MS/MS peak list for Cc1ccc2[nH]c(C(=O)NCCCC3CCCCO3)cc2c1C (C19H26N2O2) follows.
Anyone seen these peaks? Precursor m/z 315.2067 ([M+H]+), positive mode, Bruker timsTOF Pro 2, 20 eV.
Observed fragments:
127.113 = 94 "C8H15O+" | 144.138 = 156 "C8H18NO+" | 146.098 = 773 "C10H12N+" | 170.112 = 36 | 170.120 = 127 "C9H16NO2+" | 172.076 = 1000 "C11H10NO+" | 173.071 = 42 "C10H9N2O+" | 173.085 = 25 "C11H11NO+"
189.105 = 40 "C11H13N2O+" | 315.209 = 588 "C19H27N2O2+"
